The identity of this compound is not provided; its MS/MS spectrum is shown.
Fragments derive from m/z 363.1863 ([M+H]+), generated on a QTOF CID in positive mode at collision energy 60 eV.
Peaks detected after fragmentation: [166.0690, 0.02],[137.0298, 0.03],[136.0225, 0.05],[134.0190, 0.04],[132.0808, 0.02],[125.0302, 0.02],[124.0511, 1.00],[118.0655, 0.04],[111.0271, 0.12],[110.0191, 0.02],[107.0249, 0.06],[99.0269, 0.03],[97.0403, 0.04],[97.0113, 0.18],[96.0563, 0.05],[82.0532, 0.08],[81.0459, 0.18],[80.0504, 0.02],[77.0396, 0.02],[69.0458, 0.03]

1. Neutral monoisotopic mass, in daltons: 362.1776
2. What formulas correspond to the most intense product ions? 124.0511 C5H6N3O+; 97.0113 C5H5S+; 81.0459 C4H5N2+
3. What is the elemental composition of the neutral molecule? C18H26N4O2S
4. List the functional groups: urea; morpholine; thiophene; pyrazole
5. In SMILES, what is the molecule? C(C)(CC)n1ncc(NC(=O)N2CC(C)OC(c3ccsc3)C2)c1C
6. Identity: N-[1-(butan-2-yl)-5-methyl-1H-pyrazol-4-yl]-2-methyl-6-(thiophen-3-yl)morpholine-4-carboxamide
